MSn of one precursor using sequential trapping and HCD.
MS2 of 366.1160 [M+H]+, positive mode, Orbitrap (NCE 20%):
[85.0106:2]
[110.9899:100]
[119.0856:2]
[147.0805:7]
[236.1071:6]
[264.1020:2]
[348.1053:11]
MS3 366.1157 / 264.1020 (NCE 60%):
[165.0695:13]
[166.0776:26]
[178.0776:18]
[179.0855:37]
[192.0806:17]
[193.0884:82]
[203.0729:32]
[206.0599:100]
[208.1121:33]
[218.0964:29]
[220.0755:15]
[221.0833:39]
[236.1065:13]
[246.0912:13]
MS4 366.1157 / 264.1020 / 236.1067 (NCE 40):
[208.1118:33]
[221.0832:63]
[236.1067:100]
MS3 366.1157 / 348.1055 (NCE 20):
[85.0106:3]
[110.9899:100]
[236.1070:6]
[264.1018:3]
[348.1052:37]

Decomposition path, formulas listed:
C21H20NO3S+, minus C4H6OS gives C17H14NO2+, minus CO gives C16H14NO+
C21H20NO3S+, minus H2O gives C21H18NO2S+
FORMULA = C21H19NO3S
SMILES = c1(C)ccc(C(=O)COc2cccc(NC(=O)c3cccs3)c2)cc1C
